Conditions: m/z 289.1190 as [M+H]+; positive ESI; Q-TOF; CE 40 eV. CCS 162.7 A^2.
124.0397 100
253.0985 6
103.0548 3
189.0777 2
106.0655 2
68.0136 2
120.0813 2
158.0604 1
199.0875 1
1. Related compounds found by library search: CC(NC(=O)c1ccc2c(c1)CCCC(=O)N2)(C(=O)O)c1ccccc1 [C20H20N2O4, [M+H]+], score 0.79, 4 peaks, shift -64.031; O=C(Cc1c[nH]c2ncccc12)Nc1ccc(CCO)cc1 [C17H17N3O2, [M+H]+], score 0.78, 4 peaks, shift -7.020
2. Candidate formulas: C15H16N2O4 (+2.5 ppm), C16H17FN2S (+7.2 ppm), C14H19F2O2P (+9.2 ppm); 37 CHNOPSFCl formulas within 10 ppm
3. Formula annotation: C15H16N2O4
4. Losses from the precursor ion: H4O2 (two waters) to 253.0985
5. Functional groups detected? carboxylic acid, amide, benzene ring
6. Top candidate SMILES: CCc1ocnc1C(=O)Nc1cccc(CCC(=O)O)c1
